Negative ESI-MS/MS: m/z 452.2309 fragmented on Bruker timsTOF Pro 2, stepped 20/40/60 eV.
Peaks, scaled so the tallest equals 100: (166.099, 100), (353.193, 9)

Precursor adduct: [M+HCOO]-. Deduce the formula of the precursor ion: C24H30N5O4-. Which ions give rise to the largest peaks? 166.099 C8H12N3O-. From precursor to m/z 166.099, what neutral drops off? C16H18N2O3. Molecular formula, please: C23H29N5O2. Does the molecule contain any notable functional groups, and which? amide; nitrile; benzene ring; pyrazole. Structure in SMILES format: Cc1nn(CCC#N)c(C)c1CCC(=O)NCCC(=O)N1CCCc2ccccc21.
